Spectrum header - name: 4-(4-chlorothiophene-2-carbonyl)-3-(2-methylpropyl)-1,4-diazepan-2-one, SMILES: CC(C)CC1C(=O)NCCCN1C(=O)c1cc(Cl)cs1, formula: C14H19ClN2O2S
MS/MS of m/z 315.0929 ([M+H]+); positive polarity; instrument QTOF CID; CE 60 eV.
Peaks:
144.9512  1.00 C5H2ClOS+
116.9563  0.06 C4H2ClS+
72.9845  0.05
Collision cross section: 172.2
